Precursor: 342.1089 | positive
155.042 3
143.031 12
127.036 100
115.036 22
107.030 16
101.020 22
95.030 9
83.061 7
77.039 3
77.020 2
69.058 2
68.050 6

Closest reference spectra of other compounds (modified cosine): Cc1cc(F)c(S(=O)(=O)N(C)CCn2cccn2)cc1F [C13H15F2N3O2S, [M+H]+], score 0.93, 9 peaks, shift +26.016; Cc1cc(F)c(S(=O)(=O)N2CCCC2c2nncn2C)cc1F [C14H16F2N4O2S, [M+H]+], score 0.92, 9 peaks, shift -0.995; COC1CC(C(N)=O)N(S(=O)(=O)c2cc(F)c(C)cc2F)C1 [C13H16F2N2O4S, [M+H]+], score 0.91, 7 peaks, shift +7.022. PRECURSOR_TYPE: [M+H]+. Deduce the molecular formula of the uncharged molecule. C15H17F2N3O2S. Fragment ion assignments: 127.036 C7H5F2+, 115.036 C6H5F2+, 107.030 C7H4F+. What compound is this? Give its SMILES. Cc1cnn(C2CCN(S(=O)(=O)c3cc(F)c(C)cc3F)C2)c1. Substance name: 1-[1-(2,5-difluoro-4-methylbenzenesulfonyl)pyrrolidin-3-yl]-4-methyl-1H-pyrazole. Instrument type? Bruker timsTOF Pro 2. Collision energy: 60 eV. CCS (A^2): 173.7.
